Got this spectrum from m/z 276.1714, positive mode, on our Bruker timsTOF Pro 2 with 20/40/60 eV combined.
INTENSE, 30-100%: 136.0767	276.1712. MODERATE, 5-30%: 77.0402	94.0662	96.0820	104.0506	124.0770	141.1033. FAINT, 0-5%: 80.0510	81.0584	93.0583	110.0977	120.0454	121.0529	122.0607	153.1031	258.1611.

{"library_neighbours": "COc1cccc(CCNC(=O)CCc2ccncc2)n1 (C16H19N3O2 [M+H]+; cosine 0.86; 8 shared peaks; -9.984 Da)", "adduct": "[M+H]+", "candidate_formulas": "C15H21N3O2 (+2.7 ppm), C14H26ClNO2 (-3.9 ppm), C12H25N3O2S (-9.5 ppm); 9 CHNOPSFCl formulas within 10 ppm", "formula": "C15H21N3O2", "fragments": "141.1033 C7H13N2O+, 136.0767 C8H10NO+, 104.0506 C7H6N+, 96.0820 C6H10N+, 94.0662 C6H8N+", "smiles": "COc1cc(CCNC(=O)C23CCC2CNC3)ccn1"}
